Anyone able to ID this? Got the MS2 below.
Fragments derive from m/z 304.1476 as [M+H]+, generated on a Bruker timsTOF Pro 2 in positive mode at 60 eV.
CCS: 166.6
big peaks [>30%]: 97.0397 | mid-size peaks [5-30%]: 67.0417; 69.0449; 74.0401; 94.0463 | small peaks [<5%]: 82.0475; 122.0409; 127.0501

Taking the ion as [M+H]+, the neutral mass is 304.1476 - 1.0073 = 303.1403 Da.
Of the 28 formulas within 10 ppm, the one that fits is C13H19F2N3O3 (+2.9 ppm, RDBE 5).
Key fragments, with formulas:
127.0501 C5H7N2O2+, loss of C8H13F2NO
97.0397 C4H5N2O+, loss of C9H15F2NO2
94.0463 C3H6F2N+, loss of C10H14N2O3
74.0401 C3H5FN+, loss of C10H15FN2O3
69.0449 C3H5N2+, loss of C10H15F2NO3
Suggested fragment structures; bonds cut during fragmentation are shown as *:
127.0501 *COCc1nc(C)no1
97.0397 *Cc1nc(C)no1
94.0463 *CN(*)CC(F)F
The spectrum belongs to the C13H19F2N3O3 compound Cc1noc(COCC(=O)N(CC(F)F)CC2CCC2)n1.
